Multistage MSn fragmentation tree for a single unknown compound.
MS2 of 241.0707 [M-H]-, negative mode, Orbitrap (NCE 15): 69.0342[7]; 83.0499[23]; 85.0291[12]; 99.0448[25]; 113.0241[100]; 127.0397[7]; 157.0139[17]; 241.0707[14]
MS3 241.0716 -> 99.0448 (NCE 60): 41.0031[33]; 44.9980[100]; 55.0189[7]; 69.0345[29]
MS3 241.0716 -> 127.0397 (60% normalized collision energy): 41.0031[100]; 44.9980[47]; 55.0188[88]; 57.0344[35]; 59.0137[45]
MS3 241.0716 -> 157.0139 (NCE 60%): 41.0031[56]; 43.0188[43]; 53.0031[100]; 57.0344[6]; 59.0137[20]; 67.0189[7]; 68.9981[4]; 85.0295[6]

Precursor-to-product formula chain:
C11H13O6- -(C6H6O4)-> C5H7O2-
C11H13O6- -(C5H6O3)-> C6H7O3-
C11H13O6- -(C5H8O)-> C6H5O5-
What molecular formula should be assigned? C11H14O6. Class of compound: Dihydrofurans / Furanones. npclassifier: Polyketides / Cyclic polyketides / Fungal cyclic polyketides (Miscellaneous). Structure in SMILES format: C(=CC)C1OC2=C(C(=O)OC2(C)O)C(O)C1O. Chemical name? Massarilactone D.
